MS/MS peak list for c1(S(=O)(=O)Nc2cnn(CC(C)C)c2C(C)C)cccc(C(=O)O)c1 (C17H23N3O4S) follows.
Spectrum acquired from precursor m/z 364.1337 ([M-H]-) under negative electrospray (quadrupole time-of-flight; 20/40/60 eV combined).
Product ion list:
Dominant (over 30%): 244.1128 [C10H18N3O2S-], 364.1336 [C17H22N3O4S-]
Intermediate (5 to 30%): 123.0804, 139.9942, 141.0020 [C6H5O2S-], 180.1509 [C10H18N3-], 320.1441 [C16H22N3O2S-]
Ion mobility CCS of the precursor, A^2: 183.3
